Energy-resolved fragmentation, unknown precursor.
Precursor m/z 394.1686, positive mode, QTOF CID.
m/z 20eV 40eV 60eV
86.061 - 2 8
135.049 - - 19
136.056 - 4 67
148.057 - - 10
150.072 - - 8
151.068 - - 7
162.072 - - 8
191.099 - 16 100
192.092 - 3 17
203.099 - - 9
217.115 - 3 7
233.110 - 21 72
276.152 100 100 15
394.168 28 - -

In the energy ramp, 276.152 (C15H19FN3O+) starts as the base peak and 191.099 (C11H12FN2+) ends as it.
What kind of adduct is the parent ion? [M+H]+
MS2 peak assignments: 276.152 C15H19FN3O+; 233.110 C13H14FN2O+; 191.099 C11H12FN2+
Which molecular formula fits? C21H20FN5O2
Elucidated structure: Cc1nn(-c2ccccc2F)c(C)c1C1COCCN1C(=O)c1ccc(C#N)[nH]1
